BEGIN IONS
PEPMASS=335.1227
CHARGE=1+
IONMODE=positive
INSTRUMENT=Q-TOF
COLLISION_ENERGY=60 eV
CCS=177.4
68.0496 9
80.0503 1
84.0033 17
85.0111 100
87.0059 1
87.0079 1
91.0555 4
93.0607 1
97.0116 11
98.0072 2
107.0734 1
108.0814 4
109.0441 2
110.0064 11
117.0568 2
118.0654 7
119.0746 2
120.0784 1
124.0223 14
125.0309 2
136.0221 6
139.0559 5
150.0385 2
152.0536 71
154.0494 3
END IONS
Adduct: [M+H]+
Formula: C17H19FN2O2S
Name: methyl 2-{[1-(2-cyclopropyl-1,3-thiazol-4-yl)ethyl]amino}-2-(4-fluorophenyl)acetate
Smiles: N(C(C)c1csc(C2CC2)n1)C(C(=O)OC)c1ccc(F)cc1
